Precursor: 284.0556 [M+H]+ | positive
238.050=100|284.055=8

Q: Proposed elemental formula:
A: C13H11F2NO2S
Q: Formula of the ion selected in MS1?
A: C13H12F2NO2S+
Q: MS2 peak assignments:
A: 238.050 C12H10F2NS+
Q: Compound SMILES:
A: CC(C)(C(=O)O)c1csc(-c2cc(F)ccc2F)n1
Q: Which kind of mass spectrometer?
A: Bruker timsTOF Pro 2
Q: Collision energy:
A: 20 eV
Q: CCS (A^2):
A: 156.6
